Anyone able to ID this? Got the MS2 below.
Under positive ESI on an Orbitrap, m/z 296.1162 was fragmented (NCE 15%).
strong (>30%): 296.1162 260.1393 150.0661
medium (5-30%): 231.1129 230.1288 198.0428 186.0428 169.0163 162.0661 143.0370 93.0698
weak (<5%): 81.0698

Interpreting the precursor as [M+H]+ gives M = 296.1162 - 1.0073, i.e. 295.1089 Da.
Taking C14H18ClN3O2 from the 14 candidates at 5 ppm (+0.6 ppm error, RDBE 7).
Reading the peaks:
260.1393 C14H18N3O2+, loss of hydrogen chloride (ClH)
231.1129 C13H15N2O2+, loss of CH4ClN
169.0163 C7H6ClN2O+, loss of C7H13NO
162.0661 C8H8N3O+, loss of C6H11ClO
150.0661 C7H8N3O+, loss of C7H11ClO
The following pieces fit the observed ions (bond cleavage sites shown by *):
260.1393 *c1cncc(NC(=O)N2CCC23CCOCC3)c1C
169.0163 *C(=O)Nc1cncc(Cl)c1C
In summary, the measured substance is C1CN(C(=O)Nc2cncc(Cl)c2C)C12CCOCC2, of composition C14H18ClN3O2.
